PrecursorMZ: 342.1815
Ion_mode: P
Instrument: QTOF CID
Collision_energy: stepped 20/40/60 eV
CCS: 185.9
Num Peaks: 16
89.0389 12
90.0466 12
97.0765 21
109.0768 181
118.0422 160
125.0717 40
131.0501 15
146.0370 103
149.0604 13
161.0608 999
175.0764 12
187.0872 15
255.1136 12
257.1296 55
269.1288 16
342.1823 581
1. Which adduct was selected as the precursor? [M+H]+
2. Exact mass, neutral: 341.1739
3. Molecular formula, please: C19H23N3O3
4. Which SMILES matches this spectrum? COc1ccc2oc(CNC3CCOC3c3cn(C)nc3C)cc2c1
5. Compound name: (2R,3S)-2-(1,3-dimethyl-1H-pyrazol-4-yl)-N-[(5-methoxy-1-benzofuran-2-yl)methyl]oxolan-3-amine
